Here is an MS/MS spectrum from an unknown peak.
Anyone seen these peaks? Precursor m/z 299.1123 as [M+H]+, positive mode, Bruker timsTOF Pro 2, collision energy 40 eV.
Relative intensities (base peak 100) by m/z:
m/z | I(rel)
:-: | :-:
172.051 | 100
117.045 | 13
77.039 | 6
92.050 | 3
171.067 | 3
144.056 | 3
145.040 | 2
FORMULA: C13H13F3N4O
SMILES: CCC(NC(=O)c1ncn(-c2ccccc2)n1)C(F)(F)F
NAME: 1-phenyl-N-(1,1,1-trifluorobutan-2-yl)-1H-1,2,4-triazole-3-carboxamide
